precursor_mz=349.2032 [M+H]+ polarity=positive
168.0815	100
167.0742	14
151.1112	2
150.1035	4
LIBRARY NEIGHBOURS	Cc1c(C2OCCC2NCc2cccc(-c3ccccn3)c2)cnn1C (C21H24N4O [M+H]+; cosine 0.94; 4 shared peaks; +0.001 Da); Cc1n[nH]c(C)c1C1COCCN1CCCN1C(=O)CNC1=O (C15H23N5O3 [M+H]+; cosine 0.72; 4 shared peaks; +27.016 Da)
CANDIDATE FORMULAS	C21H24N4O (+2.6 ppm), C17H32O5S (-3.2 ppm), C10H26F2N6O5 (+7.6 ppm); 32 CHNOPSFCl formulas within 10 ppm
FORMULA	C21H24N4O
FRAGMENTS	168.0815 C12H10N+; 167.0742 C12H9N+; 150.1035 C8H12N3+
RDBE	12
SMILES	Cc1nn(C)cc1C1OCCC1NCc1cccc(-c2ccccn2)c1
INSTRUMENT	Bruker timsTOF Pro 2
COLLISION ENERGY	40 eV
CCS	176.7
